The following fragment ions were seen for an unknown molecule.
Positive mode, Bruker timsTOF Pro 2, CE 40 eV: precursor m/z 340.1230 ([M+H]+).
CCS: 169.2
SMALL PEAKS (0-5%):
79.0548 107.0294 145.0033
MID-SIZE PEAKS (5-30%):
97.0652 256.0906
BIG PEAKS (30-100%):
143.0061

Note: [M+H]+ assumed; M = 340.1230 - 1.0073 = 339.1157 Da.
formula_candidates=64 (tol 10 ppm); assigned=C16H19ClFN3O2; error=+2.2 ppm; rdbe=8
Peak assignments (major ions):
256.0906 C13H16ClFNO+, loss of C3H4N2O
143.0061 C7H5ClF+, loss of C9H15N3O2
97.0652 C6H9O+, loss of C10H11ClFN3O
Fragment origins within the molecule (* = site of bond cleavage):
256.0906 *C(NCc1c(F)cccc1Cl)C1CCOCC1
143.0061 *Cc1c(F)cccc1Cl
97.0652 *C(*)C1CCOCC1
The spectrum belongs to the C16H19ClFN3O2 compound Cc1noc(C(NCc2c(F)cccc2Cl)C2CCOCC2)n1.
